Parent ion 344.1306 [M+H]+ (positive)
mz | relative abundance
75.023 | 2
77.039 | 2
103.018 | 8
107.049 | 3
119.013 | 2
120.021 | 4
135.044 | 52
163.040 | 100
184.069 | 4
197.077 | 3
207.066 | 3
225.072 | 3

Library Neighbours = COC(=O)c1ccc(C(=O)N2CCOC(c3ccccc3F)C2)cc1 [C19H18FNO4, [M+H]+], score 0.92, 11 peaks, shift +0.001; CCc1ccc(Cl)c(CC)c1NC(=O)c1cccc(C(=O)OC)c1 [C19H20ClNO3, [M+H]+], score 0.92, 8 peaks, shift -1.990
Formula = C19H18FNO4
Fragments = 225.072 C15H10FO+, 207.066 C11H11O4+, 135.044 C8H7O2+, 107.049 C7H7O+, 103.018 C7H3O+
Rdbe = 11
Groups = ester; amide; methoxy; benzene ring; morpholine; aryl fluoride
Name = methyl 3-[2-(2-fluorophenyl)morpholine-4-carbonyl]benzoate
Smiles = COC(=O)c1cccc(C(=O)N2CCOC(c3ccccc3F)C2)c1
Instrument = Bruker timsTOF Pro 2
Collision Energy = 40 eV
Ccs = 180.5
